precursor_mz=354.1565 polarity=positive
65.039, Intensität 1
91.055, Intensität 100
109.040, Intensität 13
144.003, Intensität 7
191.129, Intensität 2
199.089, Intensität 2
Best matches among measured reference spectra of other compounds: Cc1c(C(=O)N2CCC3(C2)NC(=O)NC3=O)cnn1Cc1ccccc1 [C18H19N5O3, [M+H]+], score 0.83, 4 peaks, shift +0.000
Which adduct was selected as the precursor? [M+H]+
Determine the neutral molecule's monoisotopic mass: 353.1488
Possible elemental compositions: C18H19N5O3 (+1.2 ppm), C16H21F2N5S (+1.8 ppm), C17H23NO7 (+5.0 ppm), C12H21F2N5O5 (-5.2 ppm), C13H17F2N9O (-9.0 ppm); 53 CHNOPSFCl formulas within 10 ppm
Provide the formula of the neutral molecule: C18H19N5O3
Top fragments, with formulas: 109.040 C5H5N2O+, 91.055 C7H7+
Structurally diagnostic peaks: 91.055 = benzyl/tropylium
What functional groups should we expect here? amide; benzene ring; morpholine; pyrazole
Can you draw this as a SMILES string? Cc1c(C(=O)N2CCOCC2c2ncon2)cnn1Cc1ccccc1
MS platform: Bruker timsTOF Pro 2
Energy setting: 40 eV
Collision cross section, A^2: 186.3
